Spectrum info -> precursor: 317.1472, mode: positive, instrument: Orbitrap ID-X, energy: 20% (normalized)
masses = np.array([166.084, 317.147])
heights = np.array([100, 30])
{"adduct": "[M+H]+", "neutral_mass": "316.1399", "formula": "C15H19F3N2O2", "fragments": "166.084 C7H11F3N+", "rdbe": "6", "smiles": "COc1ccccc1NC(=O)CN1CCC(C(F)(F)F)CC1", "name": "N-(2-methoxyphenyl)-2-[4-(trifluoromethyl)piperidin-1-yl]acetamide"}
